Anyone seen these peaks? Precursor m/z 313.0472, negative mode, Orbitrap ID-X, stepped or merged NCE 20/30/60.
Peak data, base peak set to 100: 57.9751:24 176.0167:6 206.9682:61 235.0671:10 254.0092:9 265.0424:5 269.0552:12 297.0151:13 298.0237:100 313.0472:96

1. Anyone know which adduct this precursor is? [M-H]-
2. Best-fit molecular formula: C16H14N2OS2
3. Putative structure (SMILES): CSc1nc2ccc(NC(=O)c3ccccc3C)cc2s1
